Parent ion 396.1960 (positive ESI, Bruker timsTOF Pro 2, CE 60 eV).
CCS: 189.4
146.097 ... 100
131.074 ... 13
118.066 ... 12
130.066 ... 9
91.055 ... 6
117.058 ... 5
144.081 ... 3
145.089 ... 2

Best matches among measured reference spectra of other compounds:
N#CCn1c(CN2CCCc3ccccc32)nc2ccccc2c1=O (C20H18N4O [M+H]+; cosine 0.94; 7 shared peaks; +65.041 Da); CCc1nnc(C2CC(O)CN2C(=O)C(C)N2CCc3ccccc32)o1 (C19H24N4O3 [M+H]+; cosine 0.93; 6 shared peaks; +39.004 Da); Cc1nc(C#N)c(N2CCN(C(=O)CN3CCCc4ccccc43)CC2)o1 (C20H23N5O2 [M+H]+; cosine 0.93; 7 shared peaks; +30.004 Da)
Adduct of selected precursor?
[M+H]+
Formulas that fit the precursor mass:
C27H25NO2 (+0.5 ppm), C19H29N3O4S (+2.1 ppm), C19H26FN3O5 (+7.8 ppm), C24H29NO2S (-8.0 ppm); 76 CHNOPSFCl formulas within 10 ppm
Which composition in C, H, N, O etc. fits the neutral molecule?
C19H29N3O4S
What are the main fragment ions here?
146.097 C10H12N+; 131.074 C9H9N+; 130.066 C9H8N+; 118.066 C8H8N+; 91.055 C7H7+
Which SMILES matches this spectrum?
C(C(=O)O)N(CC)C1CCN(S(=O)(=O)c2ccc3c(c2)N(C)CCC3)CC1
